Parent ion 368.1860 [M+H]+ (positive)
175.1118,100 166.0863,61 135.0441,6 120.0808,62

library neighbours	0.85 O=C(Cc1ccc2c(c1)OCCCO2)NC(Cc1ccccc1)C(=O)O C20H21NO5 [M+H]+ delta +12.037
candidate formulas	C22H25NO4 (+1.0 ppm), C15H31ClN3O3P (-1.2 ppm), C19H26FNO5 (-2.1 ppm), C10H25F4N7OS (+2.7 ppm); 23 CHNOPSFCl formulas within 5 ppm
formula	C22H25NO4
diagnostic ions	120.0808 = phenylalanine immonium
groups	carboxylic acid, amide, benzene ring
smiles	CC1(C)CCc2cc(CC(=O)NC(Cc3ccccc3)C(=O)O)ccc2O1
instrument	Orbitrap ID-X
collision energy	NCE 30
